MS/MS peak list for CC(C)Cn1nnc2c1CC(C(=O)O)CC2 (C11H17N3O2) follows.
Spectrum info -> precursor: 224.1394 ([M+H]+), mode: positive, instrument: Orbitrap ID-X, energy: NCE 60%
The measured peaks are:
{41.038, 9} <C3H5+>
{42.034, 3}
{53.038, 4} <C4H5+>
{57.070, 15} <C4H9+>
{65.038, 5} <C5H5+>
{67.054, 100} <C5H7+>
{79.054, 3}
{94.065, 26}
{95.049, 11}
{95.072, 6}
{122.071, 10} <C6H8N3+>
{168.076, 6} <C7H10N3O2+>
